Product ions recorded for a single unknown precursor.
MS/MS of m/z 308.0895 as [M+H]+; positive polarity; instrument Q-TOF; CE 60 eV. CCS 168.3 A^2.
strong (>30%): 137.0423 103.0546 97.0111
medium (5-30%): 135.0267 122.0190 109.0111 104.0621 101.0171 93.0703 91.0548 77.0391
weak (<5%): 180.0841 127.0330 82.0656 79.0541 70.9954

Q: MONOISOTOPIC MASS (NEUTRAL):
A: 307.0813
Q: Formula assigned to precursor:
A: C14H18N3OS2+
Q: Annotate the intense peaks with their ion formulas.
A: 137.0423 C8H9S+; 135.0267 C8H7S+; 97.0111 C5H5S+
Q: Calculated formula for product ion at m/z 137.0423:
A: C8H9S+
Q: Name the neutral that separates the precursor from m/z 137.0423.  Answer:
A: C6H9N3OS
Q: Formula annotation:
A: C14H17N3OS2
Q: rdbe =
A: 8
Q: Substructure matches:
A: amide; tertiary amine; pyrrolidine; thiophene; thiazole
Q: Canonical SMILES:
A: CC(C(=O)Nc1nccs1)N1CCCC1c1ccsc1
Q: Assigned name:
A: N-(1,3-thiazol-2-yl)-2-[2-(thiophen-3-yl)pyrrolidin-1-yl]propanamide
